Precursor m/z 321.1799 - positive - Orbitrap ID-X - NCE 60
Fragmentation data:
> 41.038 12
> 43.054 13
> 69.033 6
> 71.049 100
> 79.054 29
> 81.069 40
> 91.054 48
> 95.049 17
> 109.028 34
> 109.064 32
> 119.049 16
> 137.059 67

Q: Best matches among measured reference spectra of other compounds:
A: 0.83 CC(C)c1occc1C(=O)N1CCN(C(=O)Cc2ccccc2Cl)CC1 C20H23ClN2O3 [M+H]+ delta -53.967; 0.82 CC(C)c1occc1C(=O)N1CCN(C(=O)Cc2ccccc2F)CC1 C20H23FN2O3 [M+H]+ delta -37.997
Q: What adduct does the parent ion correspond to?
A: [M+H]+
Q: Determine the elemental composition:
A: C17H24N2O4
Q: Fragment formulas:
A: 137.059 C8H9O2+, 91.054 C7H7+, 71.049 C4H7O+
Q: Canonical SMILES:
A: CC(C)c1ccoc1C(=O)N1CCN(C(=O)C2CCCO2)CC1
